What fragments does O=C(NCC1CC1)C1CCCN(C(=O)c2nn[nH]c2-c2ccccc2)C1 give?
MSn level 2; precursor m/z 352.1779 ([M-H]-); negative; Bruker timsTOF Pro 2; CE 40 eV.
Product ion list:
116.051(1000)
144.057(524) "C8H6N3-"
352.177(336) "C19H22N5O2-"
169.052(172) "C9H5N4-"
117.048(131)
281.104(118) "C15H13N4O2-"
209.108(84)
110.062(41) "C6H8NO-"
115.042(39)
